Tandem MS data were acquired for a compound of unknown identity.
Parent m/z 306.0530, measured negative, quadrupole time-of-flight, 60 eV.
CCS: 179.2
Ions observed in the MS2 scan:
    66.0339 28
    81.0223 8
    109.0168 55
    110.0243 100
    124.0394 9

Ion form [M-H]-; neutral M computed as 306.0530 + 1.0073 = 307.0603.
Elemental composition C15H14ClNO4 (-2.8 ppm, RDBE 9), picked from 63 formulas within 10 ppm.
Given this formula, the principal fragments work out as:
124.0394 C6H6NO2-, loss of C9H7ClO2
110.0243 C5H4NO2-, loss of C10H9ClO2
109.0168 C5H3NO2-, loss of C10H10ClO2
81.0223 C4H3NO-, loss of C11H10ClO3
66.0339 C4H4N-, loss of C11H9ClO4
Fragmentation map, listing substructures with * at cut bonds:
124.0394 *CNC(=O)c1ccc(*)o1
110.0243 *NC(=O)c1ccc(*)o1
109.0168 *NC(=O)c1ccc(*)o1
Conclusion: 5-{[3-(2-chlorophenyl)propyl]carbamoyl}furan-2-carboxylic acid, C15H14ClNO4, C(=O)(O)c1ccc(C(=O)NCCCc2ccccc2Cl)o1.
